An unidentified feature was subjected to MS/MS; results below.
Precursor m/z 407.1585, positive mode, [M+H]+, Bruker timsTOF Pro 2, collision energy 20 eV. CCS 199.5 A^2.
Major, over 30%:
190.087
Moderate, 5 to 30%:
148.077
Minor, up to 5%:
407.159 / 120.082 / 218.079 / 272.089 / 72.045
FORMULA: C21H21F3N2O3
NAME: N-{3-oxo-3-[6-(trifluoromethoxy)-1,2,3,4-tetrahydroquinolin-1-yl]propyl}-2-phenylacetamide
SMILES: c1cccc(CC(=O)NCCC(=O)N2CCCc3cc(OC(F)(F)F)ccc32)c1
